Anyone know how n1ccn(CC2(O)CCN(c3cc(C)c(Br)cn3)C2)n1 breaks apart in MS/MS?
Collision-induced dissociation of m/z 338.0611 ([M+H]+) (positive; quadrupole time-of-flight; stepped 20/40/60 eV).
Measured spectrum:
91.042:7 (C6H5N+); 142.950:9; 169.961:35 (C6H5BrN+); 198.987:100 (C7H8BrN2+); 213.003:8 (C8H10BrN2+); 239.019:8 (C10H12BrN2+); 251.018:21 (C11H12BrN2+); 338.062:68 (C13H17BrN5O+)
